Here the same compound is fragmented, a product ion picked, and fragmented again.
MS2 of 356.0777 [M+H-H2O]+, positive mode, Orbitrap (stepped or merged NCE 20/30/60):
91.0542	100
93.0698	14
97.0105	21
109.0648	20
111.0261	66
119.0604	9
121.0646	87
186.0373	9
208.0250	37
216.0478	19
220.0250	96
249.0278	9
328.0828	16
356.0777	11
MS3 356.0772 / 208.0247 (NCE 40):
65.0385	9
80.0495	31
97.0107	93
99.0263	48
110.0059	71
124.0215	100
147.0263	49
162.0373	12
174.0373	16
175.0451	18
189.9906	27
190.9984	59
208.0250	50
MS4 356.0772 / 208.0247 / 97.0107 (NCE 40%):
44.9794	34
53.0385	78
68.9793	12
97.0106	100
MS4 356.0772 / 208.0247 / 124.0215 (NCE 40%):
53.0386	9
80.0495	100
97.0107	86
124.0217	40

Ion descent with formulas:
C19H18NO2S2+, minus C9H8O2 gives C10H10NS2+, minus C5H5NS gives C5H5S+
C19H18NO2S2+, minus C9H8O2 gives C10H10NS2+, minus C4H4S gives C6H6NS+
Q: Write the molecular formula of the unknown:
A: C19H19NO3S2
Q: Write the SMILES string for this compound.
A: Cc1ccccc1OCC(=O)NCC(O)(c1cccs1)c1cccs1
